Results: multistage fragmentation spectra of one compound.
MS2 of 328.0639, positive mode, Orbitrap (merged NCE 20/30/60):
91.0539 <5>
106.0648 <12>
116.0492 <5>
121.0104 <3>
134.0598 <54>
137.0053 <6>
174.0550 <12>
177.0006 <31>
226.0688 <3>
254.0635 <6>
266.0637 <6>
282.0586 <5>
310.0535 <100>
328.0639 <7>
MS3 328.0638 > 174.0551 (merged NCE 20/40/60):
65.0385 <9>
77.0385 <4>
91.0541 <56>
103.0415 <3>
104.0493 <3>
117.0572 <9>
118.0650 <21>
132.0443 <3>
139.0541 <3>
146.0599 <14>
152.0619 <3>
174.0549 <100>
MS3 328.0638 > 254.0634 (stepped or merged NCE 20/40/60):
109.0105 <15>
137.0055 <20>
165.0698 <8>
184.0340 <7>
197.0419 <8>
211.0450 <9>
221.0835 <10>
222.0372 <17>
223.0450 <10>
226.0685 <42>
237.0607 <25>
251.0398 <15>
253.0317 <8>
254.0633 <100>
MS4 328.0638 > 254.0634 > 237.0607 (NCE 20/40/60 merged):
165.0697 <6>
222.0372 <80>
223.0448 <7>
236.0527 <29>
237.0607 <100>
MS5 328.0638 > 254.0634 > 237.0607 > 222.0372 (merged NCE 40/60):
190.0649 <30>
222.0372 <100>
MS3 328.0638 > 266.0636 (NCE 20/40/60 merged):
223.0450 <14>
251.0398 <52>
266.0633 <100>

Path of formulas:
C17H14NO4S+ -(C7H6O2S)-> C10H8NO2+
C17H14NO4S+ -(C2H2O3)-> C15H12NOS+ -(HO)-> C15H11NS+ -(CH3)-> C14H8NS+
C17H14NO4S+ -(CH2O3)-> C16H12NOS+
1. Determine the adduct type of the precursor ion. [M+H]+
2. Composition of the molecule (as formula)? C17H13NO4S
3. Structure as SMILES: c1cccc(Sc2c(O)c3ccccc3n(C)c2=O)c1C(=O)O
